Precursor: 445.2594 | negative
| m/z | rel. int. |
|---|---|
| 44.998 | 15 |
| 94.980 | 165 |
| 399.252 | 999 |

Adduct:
[M+HCOO]-
Determine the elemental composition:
C25H36O4
What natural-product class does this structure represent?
Terpenoids / Triterpenoids / Cucurbitane triterpenoids
Which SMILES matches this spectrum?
CC(C(=O)O)C1CCC2(C)C3C(=O)C=C4C(CCC(=O)C4(C)C)C3(C)CCC12C
Organisms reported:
Momordica charantia
Instrument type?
Orbitrap ID-X
Collision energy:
NCE 20
